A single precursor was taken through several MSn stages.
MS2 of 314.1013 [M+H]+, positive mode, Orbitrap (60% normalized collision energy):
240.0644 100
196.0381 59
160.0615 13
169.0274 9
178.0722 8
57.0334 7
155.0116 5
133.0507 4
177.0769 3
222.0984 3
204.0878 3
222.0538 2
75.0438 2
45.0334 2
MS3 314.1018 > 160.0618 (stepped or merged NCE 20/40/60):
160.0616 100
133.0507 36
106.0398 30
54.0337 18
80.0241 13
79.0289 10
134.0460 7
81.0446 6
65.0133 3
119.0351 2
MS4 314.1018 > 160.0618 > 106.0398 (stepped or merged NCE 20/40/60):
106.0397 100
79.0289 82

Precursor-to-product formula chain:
C12H17ClN5O3+ -(C5H11ClO3)-> C7H6N5+ -(C2H2N2)-> C5H4N3+
MolecularFormula:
C12H16ClN5O3
Candidate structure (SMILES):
c1nc(Cl)c2nc(N3CCOCC3)nc-2n1CC(O)CO
